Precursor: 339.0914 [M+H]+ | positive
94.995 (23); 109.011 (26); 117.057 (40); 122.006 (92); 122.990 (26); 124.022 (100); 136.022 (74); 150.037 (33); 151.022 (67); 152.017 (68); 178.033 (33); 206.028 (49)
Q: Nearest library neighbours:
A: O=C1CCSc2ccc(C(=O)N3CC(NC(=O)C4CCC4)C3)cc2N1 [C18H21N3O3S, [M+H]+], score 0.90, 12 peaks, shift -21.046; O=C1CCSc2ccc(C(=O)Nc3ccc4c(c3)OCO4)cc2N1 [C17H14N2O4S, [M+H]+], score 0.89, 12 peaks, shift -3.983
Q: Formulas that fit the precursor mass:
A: C9H22Cl2FN4O2P (-0.1 ppm), C17H14N4O2S (+1.1 ppm), C10H14F3N6O2P (-7.9 ppm), C14H24ClO3PS (-9.2 ppm), C12H12F2N8S (-9.6 ppm); 103 CHNOPSFCl formulas within 10 ppm
Q: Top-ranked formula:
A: C17H14N4O2S
Q: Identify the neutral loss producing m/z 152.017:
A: C10H9N3O
Q: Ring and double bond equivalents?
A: 13
Q: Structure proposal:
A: O=C1CCSc2ccc(C(=O)Nc3ccc4[nH]ncc4c3)cc2N1
Q: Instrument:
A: Bruker timsTOF Pro 2
Q: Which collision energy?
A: 60 eV
Q: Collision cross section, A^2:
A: 196.8
